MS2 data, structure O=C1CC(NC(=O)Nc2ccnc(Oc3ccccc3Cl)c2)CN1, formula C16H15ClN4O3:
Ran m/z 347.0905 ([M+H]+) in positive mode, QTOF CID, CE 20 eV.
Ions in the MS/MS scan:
- tall, >30%: 221.048 [C11H10ClN2O+] / 247.027 [C12H8ClN2O2+] / 264.054 [C12H11ClN3O2+] / 347.091 [C16H16ClN4O3+]
